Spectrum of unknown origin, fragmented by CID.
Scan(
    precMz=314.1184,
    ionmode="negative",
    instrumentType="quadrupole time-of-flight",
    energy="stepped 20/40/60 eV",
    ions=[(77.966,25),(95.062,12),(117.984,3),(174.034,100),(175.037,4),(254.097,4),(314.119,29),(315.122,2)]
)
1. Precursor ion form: [M-H]-
2. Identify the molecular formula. C13H21N3O4S
3. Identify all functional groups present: carboxylic acid, sulfonamide, pyrazole
4. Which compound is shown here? 2-[1-(1-ethyl-1H-pyrazole-4-sulfonamido)cyclohexyl]acetic acid
5. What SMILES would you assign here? CCn1cc(S(=O)(=O)NC2(CC(=O)O)CCCCC2)cn1
